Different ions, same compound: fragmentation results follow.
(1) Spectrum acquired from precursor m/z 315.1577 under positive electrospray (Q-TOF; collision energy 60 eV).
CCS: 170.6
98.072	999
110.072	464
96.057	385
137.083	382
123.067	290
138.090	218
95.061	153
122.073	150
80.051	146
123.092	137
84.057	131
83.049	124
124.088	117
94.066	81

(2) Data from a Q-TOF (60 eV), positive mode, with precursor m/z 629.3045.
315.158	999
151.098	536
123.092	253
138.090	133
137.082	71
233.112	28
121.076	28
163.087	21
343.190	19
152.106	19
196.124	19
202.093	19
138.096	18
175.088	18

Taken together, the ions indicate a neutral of 314.1504 from 315.1577 as [M+H]+, 314.1486 from 629.3045 as [2M+H]+.
Formula:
C15H18N6O2
Label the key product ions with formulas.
from the [M+H]+ precursor, 137.083 C6H9N4+; 123.067 C5H7N4+; 110.072 C5H8N3+; 98.072 C4H8N3+; 96.057 C4H6N3+
Best-matching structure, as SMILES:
Cc1oc(NC(=O)CN2CCn3c(C)nnc3C2)c(C#N)c1C
